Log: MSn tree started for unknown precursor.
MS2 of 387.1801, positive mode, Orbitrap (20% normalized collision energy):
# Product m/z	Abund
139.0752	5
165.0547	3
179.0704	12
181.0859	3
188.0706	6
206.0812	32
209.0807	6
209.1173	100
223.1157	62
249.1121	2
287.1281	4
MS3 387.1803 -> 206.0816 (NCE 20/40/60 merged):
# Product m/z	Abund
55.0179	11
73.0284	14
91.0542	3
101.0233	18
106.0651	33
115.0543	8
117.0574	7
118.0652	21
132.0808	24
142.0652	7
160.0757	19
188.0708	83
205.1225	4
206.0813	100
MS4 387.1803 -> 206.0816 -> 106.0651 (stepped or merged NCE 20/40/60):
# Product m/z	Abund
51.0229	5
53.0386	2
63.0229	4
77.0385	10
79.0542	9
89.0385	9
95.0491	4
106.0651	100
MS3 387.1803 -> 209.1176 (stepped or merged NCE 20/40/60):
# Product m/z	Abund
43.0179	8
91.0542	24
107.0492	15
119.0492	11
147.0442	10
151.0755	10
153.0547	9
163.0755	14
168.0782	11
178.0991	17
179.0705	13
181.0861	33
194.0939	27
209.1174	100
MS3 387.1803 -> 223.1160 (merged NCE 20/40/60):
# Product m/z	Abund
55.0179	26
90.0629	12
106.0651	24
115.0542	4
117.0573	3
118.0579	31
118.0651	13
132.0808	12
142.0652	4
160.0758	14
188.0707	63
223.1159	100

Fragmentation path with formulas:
C22H27O6+ -(C10H10O3)-> C12H17O3+
1. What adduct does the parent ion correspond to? [M+H]+
2. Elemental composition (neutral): C22H26O6
3. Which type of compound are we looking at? Cinnamaldehydes
4. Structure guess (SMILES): COc1cc(C=CC=O)ccc1OC(C)Cc1cc(OC)c(OC)c(OC)c1
